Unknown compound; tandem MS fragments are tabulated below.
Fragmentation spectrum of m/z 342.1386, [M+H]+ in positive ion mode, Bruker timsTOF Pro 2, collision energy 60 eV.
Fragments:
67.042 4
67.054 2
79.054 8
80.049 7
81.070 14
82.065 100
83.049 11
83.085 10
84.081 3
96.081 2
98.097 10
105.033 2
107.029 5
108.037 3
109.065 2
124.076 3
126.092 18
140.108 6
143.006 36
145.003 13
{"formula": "C16H21ClFN3O2", "smiles": "CNC(=O)CC1CCN(C(=O)NCc2ccc(Cl)cc2F)CC1"}
